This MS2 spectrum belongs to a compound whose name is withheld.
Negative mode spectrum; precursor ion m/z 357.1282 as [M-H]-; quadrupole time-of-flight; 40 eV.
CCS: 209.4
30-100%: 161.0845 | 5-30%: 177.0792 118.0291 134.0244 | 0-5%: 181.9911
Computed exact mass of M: 358.1351
Precursor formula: C19H21N2O3S-
Assign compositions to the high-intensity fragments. 161.0845 C10H11NO-; 118.0291 C7H4NO-
Determine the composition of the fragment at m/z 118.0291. C7H4NO-
Product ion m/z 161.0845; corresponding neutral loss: C9H10NO2S
State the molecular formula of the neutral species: C19H22N2O3S
Determine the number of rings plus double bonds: 10
Functional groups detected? amide; aniline nitrogen; sulfonamide; benzene ring
Inferred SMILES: CC(C)C(=O)Nc1ccc(S(=O)(=O)N2CCCc3ccccc32)cc1
